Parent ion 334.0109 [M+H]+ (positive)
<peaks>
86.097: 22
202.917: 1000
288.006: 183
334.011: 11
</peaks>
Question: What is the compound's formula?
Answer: C12H16BrNO3S
Question: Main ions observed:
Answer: 288.006 C11H15BrNOS+, 202.917 C6H4BrOS+
Question: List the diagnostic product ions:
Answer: 86.097 = leucine/isoleucine immonium
Question: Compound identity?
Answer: (2S,3S)-2-[(2-bromo-5-methylthiophen-3-yl)formamido]-3-methylpentanoic acid
Question: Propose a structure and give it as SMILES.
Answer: CCC(C)C(NC(=O)c1cc(C)sc1Br)C(=O)O
Question: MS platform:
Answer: Bruker timsTOF Pro 2
Question: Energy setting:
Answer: 20 eV
Question: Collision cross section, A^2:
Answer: 234.9
